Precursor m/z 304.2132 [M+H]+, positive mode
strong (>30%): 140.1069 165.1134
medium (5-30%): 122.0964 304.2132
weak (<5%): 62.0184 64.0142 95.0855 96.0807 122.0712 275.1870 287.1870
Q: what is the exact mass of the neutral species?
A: 303.2059
Q: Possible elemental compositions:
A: C16H25N5O (0.0 ppm), C13H26FN5O2 (-3.7 ppm), C11H25F4N5 (+4.3 ppm); 5 CHNOPSFCl formulas within 5 ppm
Q: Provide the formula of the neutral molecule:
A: C16H25N5O
Q: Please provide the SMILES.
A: O=C(CCC1CCNCC1)N1CCN(c2cnccn2)CC1
Q: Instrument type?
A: Orbitrap ID-X
Q: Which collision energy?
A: NCE 30
